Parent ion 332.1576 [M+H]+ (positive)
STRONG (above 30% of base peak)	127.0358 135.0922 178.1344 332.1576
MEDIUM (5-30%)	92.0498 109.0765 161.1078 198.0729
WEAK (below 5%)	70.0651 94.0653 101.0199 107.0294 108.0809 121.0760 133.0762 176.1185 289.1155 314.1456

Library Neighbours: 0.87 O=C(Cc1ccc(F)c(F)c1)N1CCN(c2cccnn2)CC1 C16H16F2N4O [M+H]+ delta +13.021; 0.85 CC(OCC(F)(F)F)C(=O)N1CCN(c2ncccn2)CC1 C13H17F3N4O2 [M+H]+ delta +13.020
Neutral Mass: 331.1496
Formula: C18H19F2N3O
Fragments: 198.0729 C10H10F2NO+, 178.1344 C10H16N3+, 161.1078 C10H13N2+, 135.0922 C8H11N2+, 133.0762 C8H9N2+, 127.0358 C7H5F2+, 109.0765 C6H9N2+, 92.0498 C6H6N+
Smiles: Cc1ccnc(N2CCN(C(=O)Cc3ccc(F)c(F)c3)CC2)c1
Instrument: Bruker timsTOF Pro 2
Collision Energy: 20/40/60 eV combined
Ccs: 166.9
